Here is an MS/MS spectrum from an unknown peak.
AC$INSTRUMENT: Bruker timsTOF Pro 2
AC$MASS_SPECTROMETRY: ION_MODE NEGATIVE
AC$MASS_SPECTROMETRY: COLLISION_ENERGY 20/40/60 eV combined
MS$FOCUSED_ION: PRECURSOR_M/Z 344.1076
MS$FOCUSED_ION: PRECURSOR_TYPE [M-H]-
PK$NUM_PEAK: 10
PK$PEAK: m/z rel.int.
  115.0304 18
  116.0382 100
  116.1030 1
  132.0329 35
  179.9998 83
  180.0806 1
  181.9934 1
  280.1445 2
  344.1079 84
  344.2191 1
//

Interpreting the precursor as [M-H]- gives M = 344.1076 + 1.0073, i.e. 345.1149 Da.
70 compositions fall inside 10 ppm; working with C17H19N3O3S (+0.5 ppm; RDBE 10).
The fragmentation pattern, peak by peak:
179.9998 C7H4N2O2S-, loss of C10H14NO
116.0382 C7H4N2-, loss of C10H14NO3S
115.0304 C7H3N2-, loss of C10H15NO3S
Bond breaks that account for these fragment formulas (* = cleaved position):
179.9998 *S(=O)(=O)c1c[nH]c2ncccc12
116.0382 *c1c[nH]c2ncccc12
115.0304 *c1c[nH]c2ncccc12
What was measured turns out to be S(=O)(=O)(c1c[nH]c2ncccc12)N(CC(C)C)c1cccc(O)c1, i.e. C17H19N3O3S.
